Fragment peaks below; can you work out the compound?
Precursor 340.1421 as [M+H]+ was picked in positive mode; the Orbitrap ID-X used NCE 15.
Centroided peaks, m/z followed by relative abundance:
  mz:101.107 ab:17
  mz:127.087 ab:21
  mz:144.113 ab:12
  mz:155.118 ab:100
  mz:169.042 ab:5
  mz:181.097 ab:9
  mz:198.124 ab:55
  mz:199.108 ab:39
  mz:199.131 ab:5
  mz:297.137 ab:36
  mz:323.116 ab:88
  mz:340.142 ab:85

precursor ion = C16H23ClN3O3+
fragments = 323.116 C16H20ClN2O3+, 297.137 C15H22ClN2O2+, 199.108 C9H15N2O3+, 198.124 C9H16N3O2+, 155.118 C8H15N2O+, 144.113 C6H14N3O+, 127.087 C6H11N2O+, 101.107 C5H13N2+
neutral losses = H3N (ammonia) to 323.116, CHNO (isocyanic acid) to 297.137
formula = C16H22ClN3O3
smiles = Cc1cc(Cl)ccc1OC(C)C(=O)N1CCCN(C(N)=O)CC1
